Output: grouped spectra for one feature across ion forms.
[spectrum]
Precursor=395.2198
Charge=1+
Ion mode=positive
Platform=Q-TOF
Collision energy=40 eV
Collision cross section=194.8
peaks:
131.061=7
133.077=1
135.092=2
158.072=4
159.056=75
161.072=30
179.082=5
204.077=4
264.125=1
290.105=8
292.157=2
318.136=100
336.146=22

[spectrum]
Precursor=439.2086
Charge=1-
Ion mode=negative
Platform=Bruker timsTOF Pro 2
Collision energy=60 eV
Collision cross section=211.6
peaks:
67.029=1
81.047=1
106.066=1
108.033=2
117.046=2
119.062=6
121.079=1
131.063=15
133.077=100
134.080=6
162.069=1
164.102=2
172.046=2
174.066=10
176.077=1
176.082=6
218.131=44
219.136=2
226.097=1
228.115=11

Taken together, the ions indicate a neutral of 394.2125 from 395.2198 as [M+H]+; 394.2104 from 439.2086 as [M+HCOO]-.
{"formula": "C21H26N6O2", "fragments": "from the [M+H]+ precursor, 336.146 C18H18N5O2+, 318.136 C18H16N5O+, 290.105 C16H12N5O+, 161.072 C9H9N2O+, 159.056 C9H7N2O+", "smiles": "CC(C)NC(=O)c1cnn2c1CC(CNC(=O)c1ccc3c(c1)ncn3C)CC2"}
